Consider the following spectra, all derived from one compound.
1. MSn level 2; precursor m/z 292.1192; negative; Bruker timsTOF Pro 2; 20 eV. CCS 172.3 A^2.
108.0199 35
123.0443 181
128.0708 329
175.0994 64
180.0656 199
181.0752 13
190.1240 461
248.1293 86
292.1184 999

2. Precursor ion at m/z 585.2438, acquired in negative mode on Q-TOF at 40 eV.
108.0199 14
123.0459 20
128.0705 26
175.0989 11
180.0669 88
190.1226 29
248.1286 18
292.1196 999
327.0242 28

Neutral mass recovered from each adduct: 293.1265 from 292.1192 as [M-H]-; 293.1255 from 585.2438 as [2M-H]-.
1. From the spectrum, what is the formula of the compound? C15H19NO5
2. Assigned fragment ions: from the [M-H]- precursor, 248.1293 C14H18NO3-, 190.1240 C12H16NO-, 180.0656 C9H10NO3-, 128.0708 C6H10NO2-, 123.0443 C7H7O2-
3. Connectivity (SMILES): COc1ccc(OCC(=O)N2CCCC(C(=O)O)C2)cc1
